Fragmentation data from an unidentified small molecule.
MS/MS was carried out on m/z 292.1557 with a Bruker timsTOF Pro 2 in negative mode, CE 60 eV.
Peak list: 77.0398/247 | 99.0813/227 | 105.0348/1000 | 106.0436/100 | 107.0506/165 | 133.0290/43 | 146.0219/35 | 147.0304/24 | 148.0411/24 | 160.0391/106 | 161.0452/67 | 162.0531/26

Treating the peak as [M-H]- leaves a neutral of 292.1557 + 1.0073 = 293.1630 Da.
10 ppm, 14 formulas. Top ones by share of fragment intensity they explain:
C16H23NO4 +0.9 ppm, 94%
C13H24FNO5 -3.0 ppm, 92%
C9H20FN7O3 +6.2 ppm, 90%
C14H20FN5O -7.5 ppm, 92%
C14H22F3NO2 +9.3 ppm, 90%
The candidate C16H23NO4 wins on explained fragment intensity; error +0.9 ppm, RDBE 6.
Can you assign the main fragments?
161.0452 C9H7NO2-, loss of C7H15O2
160.0391 C9H6NO2-, loss of C7H16O2
133.0290 C8H5O2-, loss of C8H17NO2
107.0506 C7H7O-, loss of C9H15NO3
105.0348 C7H5O-, loss of C9H17NO3
99.0813 C6H11O-, loss of C10H11NO3
77.0398 C6H5-, loss of C10H17NO4
Q: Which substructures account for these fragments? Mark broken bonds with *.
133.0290 *c1ccc2c(c1)COCO2
99.0813 *C(CC)(CC)CO
Candidate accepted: CCC(CC)(CO)CNC(=O)c1ccc2c(c1)COCO2, C16H23NO4.
